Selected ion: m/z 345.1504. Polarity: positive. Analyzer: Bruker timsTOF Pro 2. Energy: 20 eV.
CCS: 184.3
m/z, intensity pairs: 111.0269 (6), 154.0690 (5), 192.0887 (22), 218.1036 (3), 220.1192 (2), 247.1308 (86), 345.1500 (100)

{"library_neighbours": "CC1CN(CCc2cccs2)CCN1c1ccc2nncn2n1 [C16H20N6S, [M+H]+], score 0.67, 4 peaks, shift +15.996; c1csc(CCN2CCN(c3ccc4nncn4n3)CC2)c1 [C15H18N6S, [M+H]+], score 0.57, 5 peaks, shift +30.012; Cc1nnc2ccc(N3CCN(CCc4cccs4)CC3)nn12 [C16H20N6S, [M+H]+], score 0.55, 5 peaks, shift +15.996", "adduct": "[M+H]+", "formula": "C16H20N6OS", "fragments": "247.1308 C11H15N6O+, 192.0887 C8H10N5O+, 111.0269 C6H7S+", "groups": "tertiary amine; piperazine; thiophene; pyrazole; pyrimidine", "smiles": "C(CN1CCN(c2nc3c(cnn3C)c(=O)[nH]2)CC1)c1cccs1", "name": "1-methyl-6-{4-[2-(thiophen-2-yl)ethyl]piperazin-1-yl}-1H,4H,5H-pyrazolo[3,4-d]pyrimidin-4-one"}
